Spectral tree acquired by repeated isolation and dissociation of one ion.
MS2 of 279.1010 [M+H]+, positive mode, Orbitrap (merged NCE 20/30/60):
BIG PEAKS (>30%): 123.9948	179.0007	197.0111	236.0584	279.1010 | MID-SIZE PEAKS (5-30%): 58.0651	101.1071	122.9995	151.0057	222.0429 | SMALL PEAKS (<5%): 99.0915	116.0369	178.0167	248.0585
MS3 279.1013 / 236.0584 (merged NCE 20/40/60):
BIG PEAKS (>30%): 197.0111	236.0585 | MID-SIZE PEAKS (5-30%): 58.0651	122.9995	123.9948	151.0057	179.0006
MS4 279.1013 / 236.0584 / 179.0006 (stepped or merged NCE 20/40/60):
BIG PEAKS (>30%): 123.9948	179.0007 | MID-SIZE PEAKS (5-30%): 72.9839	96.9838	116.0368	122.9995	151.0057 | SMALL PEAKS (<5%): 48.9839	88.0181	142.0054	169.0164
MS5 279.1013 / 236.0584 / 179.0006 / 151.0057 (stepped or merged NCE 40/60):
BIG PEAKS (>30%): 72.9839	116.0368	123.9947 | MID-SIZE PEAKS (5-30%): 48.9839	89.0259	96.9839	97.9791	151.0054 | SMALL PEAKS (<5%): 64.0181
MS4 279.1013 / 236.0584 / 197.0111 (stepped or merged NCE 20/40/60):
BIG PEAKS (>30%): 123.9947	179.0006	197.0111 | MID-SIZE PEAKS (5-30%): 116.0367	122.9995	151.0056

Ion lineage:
C13H16ClN4O+, minus C2H5N gives C11H11ClN3O+, minus C3H7N gives C8H4ClN2O+, minus CO gives C7H4ClN2+
Question: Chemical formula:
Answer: C13H15ClN4O
Question: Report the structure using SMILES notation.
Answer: c1(Cl)ccc2[nH]nc(C(=O)N3CCN(C)CC3)c2c1
